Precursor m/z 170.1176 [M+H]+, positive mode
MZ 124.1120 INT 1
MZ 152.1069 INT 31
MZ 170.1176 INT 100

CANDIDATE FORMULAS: C9H15NO2 (+0.3 ppm)
FORMULA: C9H15NO2
NAME: octahydroindolizine-2-carboxylic acid
SMILES: O=C(O)C1CC2CCCCN2C1
INSTRUMENT: Orbitrap ID-X
COLLISION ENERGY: 20% (normalized)
